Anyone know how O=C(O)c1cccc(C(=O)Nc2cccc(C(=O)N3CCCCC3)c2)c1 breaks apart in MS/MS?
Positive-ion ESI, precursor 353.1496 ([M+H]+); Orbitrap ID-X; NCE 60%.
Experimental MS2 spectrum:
S [above 30% of base peak]: 91.054, 117.070, 133.028, 149.023, 252.065. M [5-30%]: 196.075, 223.063, 224.071.
